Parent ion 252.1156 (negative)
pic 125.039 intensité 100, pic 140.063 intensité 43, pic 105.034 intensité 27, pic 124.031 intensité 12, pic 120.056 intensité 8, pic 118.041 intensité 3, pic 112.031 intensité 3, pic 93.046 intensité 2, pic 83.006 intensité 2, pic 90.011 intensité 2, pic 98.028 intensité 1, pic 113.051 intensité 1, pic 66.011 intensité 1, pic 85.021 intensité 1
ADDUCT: [M-H]-
NEUTRAL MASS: 253.1227
CANDIDATE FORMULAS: C12H16FN3O2 (+0.9 ppm), C13H20NO2P (-1.1 ppm), C14H20ClNO (-1.8 ppm), C12H19N3OS (-7.9 ppm), C7H19N5O3S (+8.0 ppm); 10 CHNOPSFCl formulas within 10 ppm
FORMULA: C12H16FN3O2
FRAGMENTS: 140.063 C6H7FN3-; 124.031 C5H3FN3-; 120.056 C6H6N3-; 118.041 C6H4N3-
NAME: rac-(1R,2S)-2-[(6-ethyl-5-fluoropyrimidin-4-yl)amino]cyclopentane-1-carboxylic acid
SMILES: CCc1ncnc(NC2CCCC2C(=O)O)c1F
INSTRUMENT: Bruker timsTOF Pro 2
COLLISION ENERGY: 60 eV
CCS: 161.1
